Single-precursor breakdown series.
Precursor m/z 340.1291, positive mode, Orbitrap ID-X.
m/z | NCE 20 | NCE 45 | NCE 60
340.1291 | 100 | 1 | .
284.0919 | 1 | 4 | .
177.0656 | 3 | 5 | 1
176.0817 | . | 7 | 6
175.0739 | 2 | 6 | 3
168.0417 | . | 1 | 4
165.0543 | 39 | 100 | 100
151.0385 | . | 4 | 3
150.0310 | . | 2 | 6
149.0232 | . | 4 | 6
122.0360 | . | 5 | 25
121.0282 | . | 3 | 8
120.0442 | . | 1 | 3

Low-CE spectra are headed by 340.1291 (C18H18N3O4+); high-CE spectra are headed by 165.0543 (C9H9O3+).
{"adduct": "[M+H]+", "fragments": "165.0543 C9H9O3+", "formula": "C18H17N3O4", "smiles": "COc1cccc(C(=O)Nc2ccc(-c3nnc(C)o3)cc2)c1OC"}
